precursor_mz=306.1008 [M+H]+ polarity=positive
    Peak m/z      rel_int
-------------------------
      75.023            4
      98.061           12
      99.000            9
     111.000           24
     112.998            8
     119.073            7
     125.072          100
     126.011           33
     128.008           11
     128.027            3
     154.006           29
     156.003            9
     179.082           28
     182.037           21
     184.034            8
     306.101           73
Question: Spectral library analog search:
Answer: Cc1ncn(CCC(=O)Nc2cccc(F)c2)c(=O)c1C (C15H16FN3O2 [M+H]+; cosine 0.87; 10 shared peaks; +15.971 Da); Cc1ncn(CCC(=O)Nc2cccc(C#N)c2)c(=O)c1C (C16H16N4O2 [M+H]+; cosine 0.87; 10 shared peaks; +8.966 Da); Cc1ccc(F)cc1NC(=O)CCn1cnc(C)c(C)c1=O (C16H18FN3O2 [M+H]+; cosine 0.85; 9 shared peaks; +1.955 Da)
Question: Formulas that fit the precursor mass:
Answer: C15H16ClN3O2 (+1.4 ppm), C12H20Cl2F3N (+3.4 ppm), C13H20FNO2S2 (+5.2 ppm), C13H15ClF3N3 (+9.4 ppm); 50 CHNOPSFCl formulas within 10 ppm
Question: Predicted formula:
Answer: C15H16ClN3O2
Question: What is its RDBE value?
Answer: 9
Question: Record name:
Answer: N-(3-chlorophenyl)-3-(4,5-dimethyl-6-oxo-1,6-dihydropyrimidin-1-yl)propanamide
Question: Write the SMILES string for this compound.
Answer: Cc1ncn(CCC(=O)Nc2cccc(Cl)c2)c(=O)c1C
Question: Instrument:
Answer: Bruker timsTOF Pro 2
Question: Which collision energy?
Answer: stepped 20/40/60 eV
Question: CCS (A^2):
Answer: 175.7
